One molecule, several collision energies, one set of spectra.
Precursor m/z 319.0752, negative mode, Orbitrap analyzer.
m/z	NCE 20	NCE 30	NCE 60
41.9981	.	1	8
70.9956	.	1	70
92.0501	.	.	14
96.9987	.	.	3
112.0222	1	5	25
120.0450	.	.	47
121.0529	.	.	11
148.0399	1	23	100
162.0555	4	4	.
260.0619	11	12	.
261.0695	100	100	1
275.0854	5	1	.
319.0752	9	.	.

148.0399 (C8H6NO2-) becomes the base peak at high energy, while 261.0695 (C13H13N2O2S-) holds that role at low energy.
adduct	[M-H]-
fragments	261.0695 C13H13N2O2S-; 260.0619 C13H12N2O2S-; 148.0399 C8H6NO2-; 121.0529 C7H7NO-; 120.0450 C7H6NO-; 112.0222 C5H6NS-; 92.0501 C6H6N-
formula	C15H16N2O4S
smiles	Cc1nc(C)c(C(=O)Nc2ccc(OCC(=O)O)cc2C)s1
